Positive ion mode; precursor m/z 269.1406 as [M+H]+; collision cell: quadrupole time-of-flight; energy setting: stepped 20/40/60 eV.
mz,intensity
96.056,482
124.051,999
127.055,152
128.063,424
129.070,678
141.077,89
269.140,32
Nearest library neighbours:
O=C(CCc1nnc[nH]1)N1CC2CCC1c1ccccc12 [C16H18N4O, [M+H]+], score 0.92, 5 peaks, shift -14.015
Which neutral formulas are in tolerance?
C15H16N4O (+3.4 ppm), C11H21FO6 (+4.1 ppm), C15H24S2 (+5.1 ppm), C10H16F4N4 (+8.3 ppm), C12H20N4OS (-9.2 ppm); 19 CHNOPSFCl formulas within 10 ppm
Q: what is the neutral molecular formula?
C15H16N4O
MS2 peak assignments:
141.077 C5H9N4O+; 129.070 C10H9+; 128.063 C10H8+; 127.055 C10H7+; 124.051 C5H6N3O+; 96.056 C4H6N3+
Functional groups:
amide, benzene ring, pyrrolidine
SMILES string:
C(Cc1nnc[nH]1)C(=O)N1C2CCC1c1ccccc12
Give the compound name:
1-{11-azatricyclo[6.2.1.0,2,7]undeca-2,4,6-trien-11-yl}-3-(4H-1,2,4-triazol-3-yl)propan-1-one
